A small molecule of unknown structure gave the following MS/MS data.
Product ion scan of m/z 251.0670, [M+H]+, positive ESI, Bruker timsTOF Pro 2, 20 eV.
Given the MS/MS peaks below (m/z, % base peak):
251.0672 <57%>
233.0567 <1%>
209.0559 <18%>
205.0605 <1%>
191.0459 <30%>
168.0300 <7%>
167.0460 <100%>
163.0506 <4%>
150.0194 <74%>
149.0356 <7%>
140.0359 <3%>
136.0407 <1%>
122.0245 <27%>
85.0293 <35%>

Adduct [M+H]+ -> M = 251.0670 - 1.0073 = 250.0597 Da
Considering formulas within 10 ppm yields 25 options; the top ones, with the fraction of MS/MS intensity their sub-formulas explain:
C10H16FO2PS +1.8 ppm, 59%
C11H10N2O5 +3.0 ppm, 100%
C9H12F2N2O2S +3.9 ppm, 95%
C6H11ClN6O3 +6.4 ppm, 91%
Fragment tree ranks C11H10N2O5 first (+3.0 ppm, RDBE 8).
Assign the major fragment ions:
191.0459 C9H7N2O3+, loss of C2H4O2
167.0460 C7H7N2O3+, loss of C4H4O2
150.0194 C7H4NO3+, loss of C4H7NO2
122.0245 C6H4NO2+, loss of C5H7NO3
85.0293 C4H5O2+, loss of C7H6N2O3
The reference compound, O=C1CC(NC(=O)c2ccc(C(=O)O)cn2)CO1, has the formula C11H10N2O5.
